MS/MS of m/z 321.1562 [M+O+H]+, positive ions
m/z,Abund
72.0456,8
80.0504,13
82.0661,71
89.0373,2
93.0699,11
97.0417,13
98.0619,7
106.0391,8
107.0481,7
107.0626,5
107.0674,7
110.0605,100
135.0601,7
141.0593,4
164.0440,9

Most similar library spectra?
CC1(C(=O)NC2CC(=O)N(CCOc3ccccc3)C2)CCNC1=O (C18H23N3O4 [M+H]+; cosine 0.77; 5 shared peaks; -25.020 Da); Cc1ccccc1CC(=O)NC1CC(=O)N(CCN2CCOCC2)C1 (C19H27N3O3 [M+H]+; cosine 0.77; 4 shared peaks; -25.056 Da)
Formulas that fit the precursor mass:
C15H20N4O3 (+1.5 ppm), C9H22F2N4O5 (-6.0 ppm), C15H23ClF2N2 (+7.3 ppm); 20 CHNOPSFCl formulas within 10 ppm
Give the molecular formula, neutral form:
C15H20N4O3
Fragment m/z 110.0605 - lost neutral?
C9H13N3O3
Putative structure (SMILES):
CCc1ncc(CNC(=O)c2n[nH]c3c2CC(C)OC3C)o1
Instrument:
Bruker timsTOF Pro 2
Which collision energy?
60 eV
CCS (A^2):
180.4
